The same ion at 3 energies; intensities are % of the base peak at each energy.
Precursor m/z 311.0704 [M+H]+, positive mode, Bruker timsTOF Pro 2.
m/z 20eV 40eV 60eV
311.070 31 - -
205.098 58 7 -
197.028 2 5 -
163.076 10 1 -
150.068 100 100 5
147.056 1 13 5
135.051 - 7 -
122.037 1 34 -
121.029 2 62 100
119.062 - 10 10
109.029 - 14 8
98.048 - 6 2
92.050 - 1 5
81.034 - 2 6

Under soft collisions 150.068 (C9H10O2+) leads; under hard collisions 121.029 (C7H5O2+) leads.
Fragments	150.068 C9H10O2+, 122.037 C7H6O2+, 121.029 C7H5O2+, 109.029 C6H5O2+
Formula	C13H14N2O5S
Smiles	o1nc(CS(=O)(=O)c2ccc3c(c2)OCCCO3)nc1C
